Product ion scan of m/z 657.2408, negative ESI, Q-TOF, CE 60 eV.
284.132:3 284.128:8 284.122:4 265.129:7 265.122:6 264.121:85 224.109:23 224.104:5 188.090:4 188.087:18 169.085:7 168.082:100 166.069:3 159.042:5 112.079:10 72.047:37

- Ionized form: [2M-H]-
- Deduce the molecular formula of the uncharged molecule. C16H18F3NO3
- What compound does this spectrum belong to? 2-methyl-2-({2-[2-(trifluoromethyl)phenyl]cyclopentyl}carbamoyl)acetic acid
- What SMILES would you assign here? CC(C(=O)O)C(=O)NC1CCCC1c1ccccc1C(F)(F)F
